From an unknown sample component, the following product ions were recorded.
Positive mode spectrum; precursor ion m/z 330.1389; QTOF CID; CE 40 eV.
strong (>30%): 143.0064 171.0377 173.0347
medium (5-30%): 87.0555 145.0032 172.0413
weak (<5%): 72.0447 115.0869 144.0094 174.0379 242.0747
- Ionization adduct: [M+H]+
- What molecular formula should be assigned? C15H21ClFN3O2
- Deduced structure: CN(C)C(=O)NCCNC(=O)C(C)(C)c1ccc(Cl)cc1F
- Which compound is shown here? 2-(4-chloro-2-fluorophenyl)-N-{2-[(dimethylcarbamoyl)amino]ethyl}-2-methylpropanamide
